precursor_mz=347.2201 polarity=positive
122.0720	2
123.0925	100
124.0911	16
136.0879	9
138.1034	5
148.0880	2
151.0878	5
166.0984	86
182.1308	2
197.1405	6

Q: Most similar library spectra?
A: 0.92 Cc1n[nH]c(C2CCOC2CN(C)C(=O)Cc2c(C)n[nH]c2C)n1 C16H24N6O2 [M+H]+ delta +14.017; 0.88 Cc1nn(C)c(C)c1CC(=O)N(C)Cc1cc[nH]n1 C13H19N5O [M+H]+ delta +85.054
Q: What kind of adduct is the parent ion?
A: [M+H]+
Q: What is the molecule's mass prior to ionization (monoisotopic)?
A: 346.2117
Q: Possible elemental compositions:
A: C14H27FN6O3 (-0.1 ppm), C12H29F3N6S (+0.5 ppm), C16H31ClN4O2 (-2.1 ppm), C17H26N6O2 (+3.2 ppm), C18H35O2PS (+9.5 ppm); 27 CHNOPSFCl formulas within 10 ppm
Q: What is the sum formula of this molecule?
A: C17H26N6O2
Q: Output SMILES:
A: Cc1n[nH]c(C2CCOC2CN(C)C(=O)Cc2c(C)nn(C)c2C)n1
Q: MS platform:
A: Bruker timsTOF Pro 2
Q: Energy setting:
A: 40 eV
Q: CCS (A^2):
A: 185.7
